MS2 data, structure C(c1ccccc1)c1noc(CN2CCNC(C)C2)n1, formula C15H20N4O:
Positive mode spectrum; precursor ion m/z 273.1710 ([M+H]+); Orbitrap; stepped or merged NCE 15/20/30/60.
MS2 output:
273.1712 (129), 132.0554 (54), 113.1069 (999), 98.0835 (303), 97.0073 (33), 84.0804 (57), 72.0804 (52), 70.0648 (277), 42.0337 (29)
